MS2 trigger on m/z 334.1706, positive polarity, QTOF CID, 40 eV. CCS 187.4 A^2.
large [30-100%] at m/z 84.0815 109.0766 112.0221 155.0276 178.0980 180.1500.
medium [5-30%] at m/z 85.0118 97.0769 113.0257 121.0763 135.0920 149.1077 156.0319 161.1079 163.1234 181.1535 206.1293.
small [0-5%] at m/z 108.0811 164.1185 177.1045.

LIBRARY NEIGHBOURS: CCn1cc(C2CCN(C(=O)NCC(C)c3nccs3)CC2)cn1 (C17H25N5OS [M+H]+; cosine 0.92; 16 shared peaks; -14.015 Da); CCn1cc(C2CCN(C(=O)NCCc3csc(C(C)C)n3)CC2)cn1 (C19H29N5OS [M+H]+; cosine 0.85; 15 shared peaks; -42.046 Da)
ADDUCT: [M+H]+
FORMULA: C16H23N5OS
DIAGNOSTIC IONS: 84.0815 = tetrahydropyridinium (piperidine type)
SMILES: CCn1cc(C2CCN(C(=O)NCCc3cscn3)CC2)cn1
